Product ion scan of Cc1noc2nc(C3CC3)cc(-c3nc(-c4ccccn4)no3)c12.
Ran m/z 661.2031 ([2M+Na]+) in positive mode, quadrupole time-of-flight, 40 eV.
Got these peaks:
big peaks [over 30%]: 342.096
mid-size peaks [5 to 30%]: 178.100
Collision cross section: 241.8
